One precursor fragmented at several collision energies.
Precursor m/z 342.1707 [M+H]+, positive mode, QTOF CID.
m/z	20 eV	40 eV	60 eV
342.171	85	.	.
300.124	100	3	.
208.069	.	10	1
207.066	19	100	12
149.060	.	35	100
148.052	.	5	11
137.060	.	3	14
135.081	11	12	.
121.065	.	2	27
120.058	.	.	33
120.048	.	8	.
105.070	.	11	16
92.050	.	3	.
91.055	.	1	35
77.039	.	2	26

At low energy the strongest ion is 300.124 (C17H18NO4+), but at high energy 149.060 (C9H9O2+) outgrows it.
Q: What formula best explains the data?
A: C20H23NO4
Q: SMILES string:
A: c1(OCC(=O)O)c(C)cc(C(=O)Nc2ccccc2C(C)C)cc1C
Q: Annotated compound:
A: 2-(2,6-dimethyl-4-{[2-(propan-2-yl)phenyl]carbamoyl}phenoxy)acetic acid
